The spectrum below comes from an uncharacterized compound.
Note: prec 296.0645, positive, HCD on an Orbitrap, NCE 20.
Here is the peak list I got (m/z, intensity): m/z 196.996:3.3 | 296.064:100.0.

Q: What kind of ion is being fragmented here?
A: [M+H]+
Q: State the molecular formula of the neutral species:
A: C14H18BrNO
Q: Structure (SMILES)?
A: CC1(C)COC(C(C)(C)c2ccc(Br)cc2)=N1
